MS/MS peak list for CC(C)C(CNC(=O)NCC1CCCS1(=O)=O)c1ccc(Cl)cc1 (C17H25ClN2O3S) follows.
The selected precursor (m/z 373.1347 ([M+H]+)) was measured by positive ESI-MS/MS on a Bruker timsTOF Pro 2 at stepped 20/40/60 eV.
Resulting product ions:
#m/z (Th);Height;Ion
67.055;2;C5H7+
85.012;3;C4H5S+
125.016;9;C7H6Cl+
133.033;12;C5H9O2S+
150.059;100;C5H12NO2S+
Collision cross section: 179.1
